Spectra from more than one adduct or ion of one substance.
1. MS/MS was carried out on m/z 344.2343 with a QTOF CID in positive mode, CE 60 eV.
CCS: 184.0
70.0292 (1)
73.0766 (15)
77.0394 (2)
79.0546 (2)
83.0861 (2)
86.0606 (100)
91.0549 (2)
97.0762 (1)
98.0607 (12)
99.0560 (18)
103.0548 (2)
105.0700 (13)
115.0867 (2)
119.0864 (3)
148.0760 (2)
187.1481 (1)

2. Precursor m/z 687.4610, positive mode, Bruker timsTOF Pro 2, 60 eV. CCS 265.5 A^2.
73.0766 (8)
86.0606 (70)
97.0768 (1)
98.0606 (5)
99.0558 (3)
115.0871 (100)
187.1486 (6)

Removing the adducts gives 343.2270 from 344.2343 as [M+H]+, 343.2269 from 687.4610 as [2M+H]+.
Formula: C20H29N3O2
Fragments: from the [M+H]+ precursor, 105.0700 C8H9+; 99.0560 C4H7N2O+; 98.0607 C5H8NO+; 86.0606 C4H8NO+; 73.0766 C3H9N2+
Smiles: O=C1CCN(C(=O)NCCc2ccc(C3CCCCC3)cc2)CCN1
